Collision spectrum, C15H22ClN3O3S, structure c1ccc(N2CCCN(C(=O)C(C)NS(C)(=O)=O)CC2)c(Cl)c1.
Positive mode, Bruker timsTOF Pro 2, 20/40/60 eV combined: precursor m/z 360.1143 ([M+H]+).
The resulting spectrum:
(122.0273,22) / (140.0264,8) / (154.0421,12) / (166.0423,6) / (207.0801,15) / (211.1001,13) / (233.0958,8) / (360.1147,100)
Ion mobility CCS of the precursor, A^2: 174.4
